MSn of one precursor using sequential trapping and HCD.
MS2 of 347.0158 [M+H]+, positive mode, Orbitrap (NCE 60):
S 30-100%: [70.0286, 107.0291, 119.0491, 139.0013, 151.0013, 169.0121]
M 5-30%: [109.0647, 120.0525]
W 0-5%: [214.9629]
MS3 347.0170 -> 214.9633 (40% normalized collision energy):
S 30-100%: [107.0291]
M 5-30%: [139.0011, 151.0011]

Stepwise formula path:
C12H12FN2O5S2+ -(C4H8N2O3)-> C8H4FO2S2+
Formula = C12H11FN2O5S2
Smiles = c1cc2sc(S(=O)(=O)NC(CC(N)=O)C(=O)O)cc2cc1F
